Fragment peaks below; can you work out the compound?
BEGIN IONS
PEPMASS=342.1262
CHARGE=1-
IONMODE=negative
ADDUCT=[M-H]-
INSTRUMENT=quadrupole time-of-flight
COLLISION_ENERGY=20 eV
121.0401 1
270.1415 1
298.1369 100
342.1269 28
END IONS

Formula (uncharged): C18H18FN3O3. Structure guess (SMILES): O=C(O)c1ccc(C(=O)N2CCC(Nc3ccc(F)cc3)CC2)nc1. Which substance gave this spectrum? 6-{4-[(4-fluorophenyl)amino]piperidine-1-carbonyl}pyridine-3-carboxylic acid.
